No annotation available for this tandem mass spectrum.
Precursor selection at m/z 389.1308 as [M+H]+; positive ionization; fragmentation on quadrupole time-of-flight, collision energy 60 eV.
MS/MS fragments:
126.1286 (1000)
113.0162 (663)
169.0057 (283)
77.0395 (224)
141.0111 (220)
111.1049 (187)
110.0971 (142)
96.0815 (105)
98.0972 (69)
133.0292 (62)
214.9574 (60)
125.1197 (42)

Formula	C17H25ClN2O4S
Name	5-chloro-2-methyl-3-{[(1,3,3-trimethylpiperidin-2-yl)methyl]sulfamoyl}benzoic acid
Smiles	Cc1c(C(=O)O)cc(Cl)cc1S(=O)(=O)NCC1N(C)CCCC1(C)C
